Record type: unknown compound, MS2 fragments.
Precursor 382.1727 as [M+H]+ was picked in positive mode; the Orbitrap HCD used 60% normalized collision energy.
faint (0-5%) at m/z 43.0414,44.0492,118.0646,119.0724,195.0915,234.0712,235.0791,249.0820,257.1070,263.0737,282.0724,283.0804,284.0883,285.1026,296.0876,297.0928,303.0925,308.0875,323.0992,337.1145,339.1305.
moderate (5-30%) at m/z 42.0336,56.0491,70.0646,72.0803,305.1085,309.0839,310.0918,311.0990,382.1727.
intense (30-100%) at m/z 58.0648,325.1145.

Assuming [M+H]+, what neutral mass results? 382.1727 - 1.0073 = 381.1654 Da.
The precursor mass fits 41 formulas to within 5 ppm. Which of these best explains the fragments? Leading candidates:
C14H23ClF3N7 -0.3 ppm, 93%
C22H21F2N3O +0.4 ppm, 97%
C12H19F4N9O +1.5 ppm, 95%
C14H25F2N5O3S +2.1 ppm, 93%
Fragment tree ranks C22H21F2N3O first (+0.4 ppm, RDBE 13).
Taking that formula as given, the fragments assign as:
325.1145 C19H15F2N2O+, loss of C3H7N
311.0990 C18H13F2N2O+, loss of C4H9N
310.0918 C18H12F2N2O+, loss of C4H10N
70.0646 C4H8N+, loss of C18H14F2N2O
58.0648 C3H8N+, loss of C19H14F2N2O
Any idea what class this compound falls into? Diazinanes / Piperazines
The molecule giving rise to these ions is CN1CCN(c2ccc(-c3ccncc3-c3cc(F)c(O)c(F)c3)cc2)CC1 (C22H21F2N3O).
